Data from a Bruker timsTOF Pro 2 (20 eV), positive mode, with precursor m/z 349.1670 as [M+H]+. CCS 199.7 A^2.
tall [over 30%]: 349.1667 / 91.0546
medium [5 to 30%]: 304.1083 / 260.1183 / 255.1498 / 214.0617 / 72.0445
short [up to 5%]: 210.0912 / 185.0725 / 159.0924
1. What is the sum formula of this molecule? C20H20N4O2
2. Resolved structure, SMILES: CN(C)C(=O)c1ccc(NC(=O)c2cnn(Cc3ccccc3)c2)cc1
